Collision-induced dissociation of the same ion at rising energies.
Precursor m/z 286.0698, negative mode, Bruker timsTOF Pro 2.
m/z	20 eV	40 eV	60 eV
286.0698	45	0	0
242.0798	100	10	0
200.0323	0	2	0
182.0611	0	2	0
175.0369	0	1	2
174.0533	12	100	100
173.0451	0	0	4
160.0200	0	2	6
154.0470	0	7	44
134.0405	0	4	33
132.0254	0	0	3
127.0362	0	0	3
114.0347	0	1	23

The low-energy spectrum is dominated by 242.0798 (C12H11F3NO-), the high-energy spectrum by 174.0533 (C8H7F3N-).
{"adduct": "[M-H]-", "fragments": "242.0798 C12H11F3NO-; 174.0533 C8H7F3N-; 154.0470 C8H6F2N-; 134.0405 C8H5FN-; 114.0347 C8H4N-", "formula": "C13H12F3NO3", "smiles": "Cc1ccc(NC(=O)C2CC2C(=O)O)cc1C(F)(F)F"}
